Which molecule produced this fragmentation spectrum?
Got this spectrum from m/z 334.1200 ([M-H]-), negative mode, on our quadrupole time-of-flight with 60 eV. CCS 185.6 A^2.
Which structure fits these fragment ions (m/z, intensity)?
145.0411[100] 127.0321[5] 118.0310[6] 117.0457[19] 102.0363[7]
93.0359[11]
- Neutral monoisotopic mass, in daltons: 335.1270
- Assign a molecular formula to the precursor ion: C19H16N3O3-
- Can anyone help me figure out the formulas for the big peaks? 145.0411 C8H5N2O-; 117.0457 C7H5N2-; 93.0359 C6H5O-
- m/z 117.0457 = C7H5N2-
- Which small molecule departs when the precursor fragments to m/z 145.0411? C11H11NO2
- Formula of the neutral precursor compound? C19H17N3O3
- Determine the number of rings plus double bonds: 13
- What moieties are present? amide, benzene ring
- Enter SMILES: CC1(NC(=O)c2n[nH]c(=O)c3ccccc23)CCOc2ccccc21
